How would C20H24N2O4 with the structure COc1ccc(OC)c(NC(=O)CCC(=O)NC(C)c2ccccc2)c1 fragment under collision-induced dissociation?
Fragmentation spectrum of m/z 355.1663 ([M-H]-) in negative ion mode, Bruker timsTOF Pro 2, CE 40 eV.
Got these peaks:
pk 94.0312 3,
pk 122.0247 100,
pk 137.0481 54,
pk 152.0715 4,
pk 174.0913 9,
pk 202.0862 12
